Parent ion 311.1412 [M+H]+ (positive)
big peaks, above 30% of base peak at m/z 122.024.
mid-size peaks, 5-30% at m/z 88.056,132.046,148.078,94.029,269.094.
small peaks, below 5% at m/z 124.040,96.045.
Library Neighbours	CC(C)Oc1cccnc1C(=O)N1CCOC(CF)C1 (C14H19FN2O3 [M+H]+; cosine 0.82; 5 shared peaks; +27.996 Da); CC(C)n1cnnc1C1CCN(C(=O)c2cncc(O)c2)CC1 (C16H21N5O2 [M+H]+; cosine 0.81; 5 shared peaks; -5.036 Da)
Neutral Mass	310.1329
Candidate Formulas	C9H23N6O2PS (-0.5 ppm), C13H24F2N2S2 (-3.1 ppm), C15H19FN2O4 (+3.3 ppm), C10H20ClFN6O2 (+6.1 ppm), C12H23FN2O4S (-7.5 ppm); 41 CHNOPSFCl formulas within 10 ppm
Formula	C15H19FN2O4
Precursor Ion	C15H20FN2O4+
Fragments	148.078 C6H11FNO2+, 132.046 C5H7FNO2+, 88.056 C4H7FN+
Smiles	CC(C)Oc1ccc(C(=O)N2CC(F)CC2CC(=O)O)cn1
Instrument	Bruker timsTOF Pro 2
Collision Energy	40 eV
Ccs	175.6
